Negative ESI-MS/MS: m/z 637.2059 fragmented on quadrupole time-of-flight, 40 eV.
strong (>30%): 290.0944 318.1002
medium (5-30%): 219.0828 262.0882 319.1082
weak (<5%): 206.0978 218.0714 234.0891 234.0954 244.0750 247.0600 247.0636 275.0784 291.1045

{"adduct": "[2M-H]-", "neutral_mass": "319.1069", "formula": "C17H13N5O2", "smiles": "Cc1ccc2oc(C(=O)Nc3cccc(-c4nnn[nH]4)c3)cc2c1"}
